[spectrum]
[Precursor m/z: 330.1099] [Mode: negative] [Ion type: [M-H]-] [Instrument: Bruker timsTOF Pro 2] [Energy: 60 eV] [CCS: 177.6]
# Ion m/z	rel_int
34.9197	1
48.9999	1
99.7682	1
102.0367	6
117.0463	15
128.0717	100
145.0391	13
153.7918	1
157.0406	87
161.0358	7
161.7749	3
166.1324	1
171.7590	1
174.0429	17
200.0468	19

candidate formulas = C8H19ClFN7O4 (+0.2 ppm), C16H17N3O5 (+1.1 ppm), C10H23Cl2N5O3 (-1.9 ppm), C13H27Cl2NO2S (+9.7 ppm); 59 CHNOPSFCl formulas within 10 ppm
formula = C16H17N3O5
fragments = 200.0468 C10H6N3O2-, 161.0358 C8H5N2O2-, 157.0406 C9H5N2O-, 128.0717 C6H10NO2-, 117.0463 C7H5N2-
smiles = CC1(C(=O)O)CCN(C(=O)Cn2c(=O)[nH]c3ccccc3c2=O)C1
